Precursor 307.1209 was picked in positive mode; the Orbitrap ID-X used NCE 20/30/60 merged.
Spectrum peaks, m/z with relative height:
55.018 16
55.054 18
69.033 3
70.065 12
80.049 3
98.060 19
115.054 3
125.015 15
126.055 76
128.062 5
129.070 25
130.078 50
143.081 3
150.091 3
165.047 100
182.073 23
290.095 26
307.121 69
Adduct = [M+H]+
Formula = C16H19ClN2O2
Smiles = O=C1CC(C(=O)N2CCCC2c2ccc(Cl)cc2)CCN1
